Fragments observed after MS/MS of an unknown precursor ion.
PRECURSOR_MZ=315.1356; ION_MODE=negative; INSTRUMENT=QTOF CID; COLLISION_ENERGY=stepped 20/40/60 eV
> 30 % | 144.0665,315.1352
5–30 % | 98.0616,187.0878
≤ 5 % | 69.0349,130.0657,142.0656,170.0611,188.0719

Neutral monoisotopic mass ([M-H]-): 315.1356 + 1.0073 = 316.1429 Da
The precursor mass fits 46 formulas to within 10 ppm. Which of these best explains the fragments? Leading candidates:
C8H22FN6O4P +1.4 ppm, 100%
C17H20N2O4 +1.8 ppm, 100%
C8H25N6O3PS -5.6 ppm, 100%
C10H17FN8O3 +6.7 ppm, 100%
Parsimony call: C17H20N2O4 (+1.8 ppm, RDBE 9) beats C10H17FN8O3, which covers the fragments equally but needs more heteroatom kinds.
Annotated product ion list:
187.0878 C11H11N2O-, loss of C6H8O3
144.0665 C6H10NO3-, loss of C11H9NO
98.0616 C5H8NO-, loss of C12H11NO3
Fragment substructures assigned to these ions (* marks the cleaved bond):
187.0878 *N(*)C(=O)Cn1c(C)cc2ccccc21
144.0665 *N1CCC(O)(C(=O)O)CC1
98.0616 *N1CCC(*)(O)CC1
All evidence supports C17H20N2O4 with the connectivity c1ccc2cc(C)n(CC(=O)N3CCC(O)(C(=O)O)CC3)c2c1.
